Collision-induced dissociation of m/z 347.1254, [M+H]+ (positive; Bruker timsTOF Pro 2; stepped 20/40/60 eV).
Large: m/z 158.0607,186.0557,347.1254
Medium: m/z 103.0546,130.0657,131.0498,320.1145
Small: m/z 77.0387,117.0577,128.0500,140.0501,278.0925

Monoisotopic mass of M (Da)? 346.1178. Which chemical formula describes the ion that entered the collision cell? C18H15N6O2+. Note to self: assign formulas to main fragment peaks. 186.0557 C11H8NO2+, 158.0607 C10H8NO+, 140.0501 C10H6N+, 130.0657 C9H8N+, 117.0577 C8H7N+, 77.0387 C6H5+. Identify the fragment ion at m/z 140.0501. C10H6N+. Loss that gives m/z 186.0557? C7H7N5. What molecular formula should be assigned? C18H14N6O2. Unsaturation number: 15. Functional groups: amide; pyridine; furan. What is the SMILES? Cc1nc(-c2ccco2)ccc1C(=O)Nc1ccc(-n2cncn2)nc1. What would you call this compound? 6-(furan-2-yl)-2-methyl-N-[6-(1H-1,2,4-triazol-1-yl)pyridin-3-yl]pyridine-3-carboxamide.
